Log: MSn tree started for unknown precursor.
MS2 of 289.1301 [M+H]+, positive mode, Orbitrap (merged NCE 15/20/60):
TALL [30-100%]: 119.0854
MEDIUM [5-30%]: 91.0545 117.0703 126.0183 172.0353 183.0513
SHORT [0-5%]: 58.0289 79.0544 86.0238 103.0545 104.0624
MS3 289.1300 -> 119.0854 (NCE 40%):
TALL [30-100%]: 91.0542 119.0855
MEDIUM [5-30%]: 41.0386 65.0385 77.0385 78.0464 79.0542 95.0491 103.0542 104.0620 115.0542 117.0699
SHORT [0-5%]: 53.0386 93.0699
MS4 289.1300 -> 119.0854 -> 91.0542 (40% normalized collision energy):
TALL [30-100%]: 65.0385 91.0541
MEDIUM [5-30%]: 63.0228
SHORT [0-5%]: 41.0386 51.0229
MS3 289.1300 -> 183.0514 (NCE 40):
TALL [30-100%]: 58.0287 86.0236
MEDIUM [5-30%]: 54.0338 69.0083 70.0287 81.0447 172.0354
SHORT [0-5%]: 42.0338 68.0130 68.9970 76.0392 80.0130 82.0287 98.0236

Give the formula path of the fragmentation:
C14H17N4O3+ -(C5H6N4O3)-> C9H11+ -(C2H4)-> C7H7+
C14H17N4O3+ -(C8H10)-> C6H7N4O3+
- Empirical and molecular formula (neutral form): C14H16N4O3
- Canonical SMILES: Cc1cccc(C)c1CNC(=O)c1cn(CC(=O)O)nn1
